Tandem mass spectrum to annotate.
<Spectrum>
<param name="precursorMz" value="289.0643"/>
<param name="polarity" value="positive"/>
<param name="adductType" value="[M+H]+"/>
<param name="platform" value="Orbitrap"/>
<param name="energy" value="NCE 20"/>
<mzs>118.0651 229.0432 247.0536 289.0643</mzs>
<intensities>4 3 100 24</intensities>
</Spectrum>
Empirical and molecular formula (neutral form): C14H12N2O3S
Assigned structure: CC(=O)N(c1ccccc1)c1nc(C=CC(=O)O)cs1
